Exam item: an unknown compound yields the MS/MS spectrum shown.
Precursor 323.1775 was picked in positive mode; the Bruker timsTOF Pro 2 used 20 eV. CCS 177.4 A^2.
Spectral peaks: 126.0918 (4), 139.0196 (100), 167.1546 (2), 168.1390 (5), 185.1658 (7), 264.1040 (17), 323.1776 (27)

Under [M+H]+, neutral M equals 323.1775 - 1.0073 = 322.1702 Da.
Neutral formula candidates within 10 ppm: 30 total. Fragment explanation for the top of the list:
C17H23FN2O3 +3.0 ppm, 100%
C12H24ClFN6O +5.6 ppm, 100%
C20H22N2O2 +6.5 ppm, 26%
Parsimony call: C17H23FN2O3 (+3.0 ppm, RDBE 7) beats C12H24ClFN6O, which covers the fragments equally but needs more heteroatom kinds.
MS2 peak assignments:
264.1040 C14H15FNO3+, loss of C3H9N
185.1658 C10H21N2O+, loss of C7H3FO2
168.1390 C10H18NO+, loss of C7H6FNO2
139.0196 C7H4FO2+, loss of C10H20N2O
126.0918 C7H12NO+, loss of C10H12FNO2
Fragment-to-structure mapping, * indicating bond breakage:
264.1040 *C(=O)C1CCCC(NC(=O)c2ccc(O)cc2F)C1
185.1658 *NC1CCCC(C(=O)NC(C)C)C1
168.1390 *C1CCCC(C(=O)NC(C)C)C1
139.0196 *C(=O)c1ccc(O)cc1F
Answer: C17H23FN2O3, CC(C)NC(=O)C1CCCC(NC(=O)c2ccc(O)cc2F)C1
